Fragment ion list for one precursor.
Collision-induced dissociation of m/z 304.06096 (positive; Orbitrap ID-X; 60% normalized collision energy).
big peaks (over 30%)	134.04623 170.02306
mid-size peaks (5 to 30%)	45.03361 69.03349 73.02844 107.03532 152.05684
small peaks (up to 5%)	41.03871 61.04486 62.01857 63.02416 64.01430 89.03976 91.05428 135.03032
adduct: [M+H]+
neutral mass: 303.0534
precursor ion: C10H12ClFN5O3+
formula: C10H11ClFN5O3
class: Purine nucleosides / Purine 2-deoxyribonucleosides
smiles: Nc1nc(Cl)nc2c1ncn2C1OC(CO)C(O)C1F
name: Clofarabine
